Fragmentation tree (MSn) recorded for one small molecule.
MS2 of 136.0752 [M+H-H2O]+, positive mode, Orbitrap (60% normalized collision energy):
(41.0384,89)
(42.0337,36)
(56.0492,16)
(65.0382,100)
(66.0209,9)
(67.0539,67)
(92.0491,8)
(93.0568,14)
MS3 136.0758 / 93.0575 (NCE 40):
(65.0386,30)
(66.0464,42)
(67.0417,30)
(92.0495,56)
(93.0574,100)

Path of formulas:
C8H10NO+, minus C2H3O gives C6H7N+
FORMULA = C8H11NO2
SMILES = c1(C)c(C(=O)O)cc(C)n1C
NAME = 1,2,5-trimethyl-1H-pyrrole-3-carboxylic acid
